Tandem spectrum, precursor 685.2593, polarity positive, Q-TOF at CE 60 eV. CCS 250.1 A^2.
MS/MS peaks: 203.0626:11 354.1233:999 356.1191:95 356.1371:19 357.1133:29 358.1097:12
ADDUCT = [2M+Na]+
FORMULA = C17H21N3O2S
